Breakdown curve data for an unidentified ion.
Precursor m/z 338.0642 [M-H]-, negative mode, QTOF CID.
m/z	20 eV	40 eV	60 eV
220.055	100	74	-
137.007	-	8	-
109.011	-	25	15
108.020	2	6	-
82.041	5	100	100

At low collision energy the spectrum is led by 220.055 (C10H10N3OS-); at high energy, 82.041 (C3H4N3-) takes over.
FRAGMENTS	220.055 C10H10N3OS-; 109.011 C6H5S-; 82.041 C3H4N3-
FORMULA	C14H17N3O3S2
SMILES	O=C(CCc1ccsc1)Nc1ccnn1C1CCS(=O)(=O)C1
